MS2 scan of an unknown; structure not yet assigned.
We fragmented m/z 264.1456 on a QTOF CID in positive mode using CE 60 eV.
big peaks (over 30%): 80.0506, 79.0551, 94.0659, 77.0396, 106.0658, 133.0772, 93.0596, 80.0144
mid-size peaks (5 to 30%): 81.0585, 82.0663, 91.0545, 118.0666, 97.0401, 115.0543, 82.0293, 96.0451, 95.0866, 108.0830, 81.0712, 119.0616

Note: [M+H]+ assumed; M = 264.1456 - 1.0073 = 263.1383 Da.
The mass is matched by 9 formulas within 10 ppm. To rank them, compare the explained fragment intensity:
C12H17N5O2 +0.4 ppm, 91%
C9H18FN5O3 -4.0 ppm, 72%
C10H16F3N5 +9.7 ppm, 71%
Best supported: C12H17N5O2, mass error +0.4 ppm, RDBE 7.
Observed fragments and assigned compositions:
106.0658 C7H8N+, loss of C5H10N4O2
94.0659 C6H8N+, loss of C6H10N4O2
93.0596 C6H7N+, loss of C6H11N4O2
91.0545 C7H7+, loss of C5H11N5O2
82.0663 C5H8N+, loss of C7H10N4O2
81.0585 C5H7N+, loss of C7H11N4O2
80.0506 C5H6N+, loss of C7H12N4O2
79.0551 C6H7+, loss of C6H11N5O2
77.0396 C6H5+, loss of C6H13N5O2
Parts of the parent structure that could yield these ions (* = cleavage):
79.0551 *C1(C2CC2)CC1
In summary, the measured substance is n1(CC(N)=O)cc(C(=O)NCC2(C3CC3)CC2)nn1, of composition C12H17N5O2.
